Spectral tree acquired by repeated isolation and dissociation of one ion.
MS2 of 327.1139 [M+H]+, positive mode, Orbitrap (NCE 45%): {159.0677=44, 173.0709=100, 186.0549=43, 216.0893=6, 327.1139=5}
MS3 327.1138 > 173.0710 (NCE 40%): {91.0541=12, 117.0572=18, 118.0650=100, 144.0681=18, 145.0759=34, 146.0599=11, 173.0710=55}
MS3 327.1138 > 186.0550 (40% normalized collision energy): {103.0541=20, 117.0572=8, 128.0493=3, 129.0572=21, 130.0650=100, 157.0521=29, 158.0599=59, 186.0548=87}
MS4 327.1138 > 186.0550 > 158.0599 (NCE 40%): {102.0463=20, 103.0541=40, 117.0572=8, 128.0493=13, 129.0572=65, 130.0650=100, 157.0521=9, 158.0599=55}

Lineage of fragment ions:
C18H16FN2O3+ -(C8H7FO2)-> C10H9N2O+
C18H16FN2O3+ -(C7H8FNO)-> C11H8NO2+ -(CO)-> C10H8NO+
Formula: C18H15FN2O3
Smiles: O=C(COc1ccc(F)cc1)NCc1ccnc(-c2ccco2)c1
